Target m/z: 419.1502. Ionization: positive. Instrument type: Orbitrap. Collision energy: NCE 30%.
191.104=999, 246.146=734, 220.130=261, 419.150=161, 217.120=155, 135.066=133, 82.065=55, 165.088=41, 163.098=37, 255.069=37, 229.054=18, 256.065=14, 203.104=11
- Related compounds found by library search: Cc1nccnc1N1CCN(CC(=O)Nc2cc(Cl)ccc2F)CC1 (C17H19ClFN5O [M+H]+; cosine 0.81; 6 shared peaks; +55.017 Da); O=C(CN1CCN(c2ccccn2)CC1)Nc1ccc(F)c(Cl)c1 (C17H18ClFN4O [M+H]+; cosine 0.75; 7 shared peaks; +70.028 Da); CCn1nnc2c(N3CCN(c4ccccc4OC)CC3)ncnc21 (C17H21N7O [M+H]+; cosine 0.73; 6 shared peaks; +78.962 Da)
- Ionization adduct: [M+H]+
- Which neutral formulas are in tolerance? C18H20ClFN8O (-0.8 ppm), C16H27N4O5PS (-2.5 ppm), C15H20F2N6O6 (+4.0 ppm); 95 CHNOPSFCl formulas within 5 ppm
- Molecular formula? C18H20ClFN8O
- SMILES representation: c1cc(NC(=O)CN2CCN(c3ncnc4c3nnn4CC)CC2)cc(Cl)c1F
